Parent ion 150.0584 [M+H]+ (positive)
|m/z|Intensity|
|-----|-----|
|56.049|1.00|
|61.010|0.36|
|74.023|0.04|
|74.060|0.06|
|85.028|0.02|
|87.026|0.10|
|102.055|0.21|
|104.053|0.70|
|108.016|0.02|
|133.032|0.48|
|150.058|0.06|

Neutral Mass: 149.0510
Formula: C5H11NO2S
Precursor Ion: C5H12NO2S+
Fragments: 133.032 C5H9O2S+; 104.053 C4H10NS+; 56.049 C3H6N+
Class: Organic acids and derivatives > Carboxylic acids and derivatives > Amino acids, peptides, and analogues
Np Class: Amino acids and Peptides > Small peptides > Aminoacids
Smiles: CSCCC(N)C(=O)O
Name: L-methionine
Reported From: Caenorhabditis elegans, Homo sapiens, among others
Instrument: Orbitrap ID-X
Collision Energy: 20% (normalized)
